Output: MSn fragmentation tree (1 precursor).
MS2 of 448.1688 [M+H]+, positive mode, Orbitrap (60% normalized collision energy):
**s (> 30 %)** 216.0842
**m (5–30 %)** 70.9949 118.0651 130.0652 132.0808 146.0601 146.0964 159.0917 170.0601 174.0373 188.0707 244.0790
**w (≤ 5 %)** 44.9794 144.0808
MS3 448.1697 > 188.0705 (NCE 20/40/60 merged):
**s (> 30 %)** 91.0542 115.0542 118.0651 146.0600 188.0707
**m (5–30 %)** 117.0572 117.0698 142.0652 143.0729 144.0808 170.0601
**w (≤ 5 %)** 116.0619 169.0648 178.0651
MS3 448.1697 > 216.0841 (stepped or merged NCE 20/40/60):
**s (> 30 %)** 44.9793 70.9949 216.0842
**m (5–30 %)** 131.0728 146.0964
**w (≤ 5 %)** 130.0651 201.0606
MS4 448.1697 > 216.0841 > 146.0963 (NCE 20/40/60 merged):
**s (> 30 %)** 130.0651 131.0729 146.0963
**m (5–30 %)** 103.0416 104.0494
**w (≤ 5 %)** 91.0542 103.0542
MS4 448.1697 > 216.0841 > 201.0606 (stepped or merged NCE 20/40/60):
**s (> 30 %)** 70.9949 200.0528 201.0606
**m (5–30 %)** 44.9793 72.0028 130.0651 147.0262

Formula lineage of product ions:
C25H26N3O3S+ -(C14H16N2OS)-> C11H10NO2+
C25H26N3O3S+ -(C12H12N2O3)-> C13H14NS+ -(C3H2S)-> C10H12N+
C25H26N3O3S+ -(C12H12N2O3)-> C13H14NS+ -(CH3)-> C12H11NS+
1. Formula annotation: C25H25N3O3S
2. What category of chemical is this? Carboxylic acids and derivatives
3. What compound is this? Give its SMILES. CC(C)c1ccc(-c2nc(CC(=O)NC(Cc3c[nH]c4ccccc34)C(=O)O)cs2)cc1
